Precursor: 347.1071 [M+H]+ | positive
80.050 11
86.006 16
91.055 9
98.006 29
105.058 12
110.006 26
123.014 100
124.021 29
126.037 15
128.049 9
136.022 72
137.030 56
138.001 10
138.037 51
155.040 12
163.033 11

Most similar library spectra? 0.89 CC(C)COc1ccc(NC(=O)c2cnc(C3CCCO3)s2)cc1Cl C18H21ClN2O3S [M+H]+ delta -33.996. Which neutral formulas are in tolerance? C25H14O2 (+1.3 ppm), C17H18N2O4S (+3.2 ppm), C11H20F2N2O6S (-3.4 ppm), C13H18N2O9 (-4.1 ppm), C11H19N6O3PS (+6.1 ppm); 93 CHNOPSFCl formulas within 10 ppm. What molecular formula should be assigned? C17H18N2O4S. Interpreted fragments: 137.030 C7H7NS+, 136.022 C7H6NS+, 123.014 C6H5NS+. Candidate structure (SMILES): O=C(NC(Cc1ccccc1)C(=O)O)c1cnc(C2CCCO2)s1. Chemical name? (2R)-2-{[2-(oxolan-2-yl)-1,3-thiazol-5-yl]formamido}-3-phenylpropanoic acid. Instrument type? Bruker timsTOF Pro 2. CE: 60 eV. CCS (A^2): 184.1.
